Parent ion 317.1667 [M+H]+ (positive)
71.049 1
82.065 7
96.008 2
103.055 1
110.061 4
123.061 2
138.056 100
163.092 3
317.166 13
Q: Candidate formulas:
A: C19H25O2P (+0.7 ppm), C10H23ClF2N6O (+1.4 ppm), C18H21FN2O2 (+2.3 ppm), C13H27F2O4P (-6.6 ppm), C9H25ClN6O4 (-10.0 ppm); 34 CHNOPSFCl formulas within 10 ppm
Q: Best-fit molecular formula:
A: C18H21FN2O2
Q: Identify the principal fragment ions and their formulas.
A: 138.056 C7H8NO2+; 82.065 C5H8N+
Q: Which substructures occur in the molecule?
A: amide, benzene ring, aryl fluoride
Q: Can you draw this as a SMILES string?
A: CC(C)c1ocnc1C(=O)N(CCc1cccc(F)c1)C1CC1
Q: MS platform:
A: Bruker timsTOF Pro 2
Q: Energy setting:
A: 20/40/60 eV combined
Q: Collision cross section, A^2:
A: 168.8
